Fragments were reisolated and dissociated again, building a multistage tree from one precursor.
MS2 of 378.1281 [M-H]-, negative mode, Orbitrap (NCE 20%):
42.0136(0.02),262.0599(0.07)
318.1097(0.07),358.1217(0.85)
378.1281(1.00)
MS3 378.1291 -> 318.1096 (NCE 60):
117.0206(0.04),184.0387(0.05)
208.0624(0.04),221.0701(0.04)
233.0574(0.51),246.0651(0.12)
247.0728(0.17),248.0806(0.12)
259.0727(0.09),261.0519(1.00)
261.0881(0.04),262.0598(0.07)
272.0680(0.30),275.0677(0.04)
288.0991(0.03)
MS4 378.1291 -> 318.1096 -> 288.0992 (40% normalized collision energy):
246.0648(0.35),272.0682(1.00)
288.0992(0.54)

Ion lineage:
C16H15F3N7O- -(F3H3)-> C16H12N7O- -(CH2O)-> C15H10N7-
Which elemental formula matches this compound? C16H16F3N7O. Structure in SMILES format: N#Cc1cnc(Nc2cc(NCC3CNCCO3)c(C(F)(F)F)cn2)cn1.
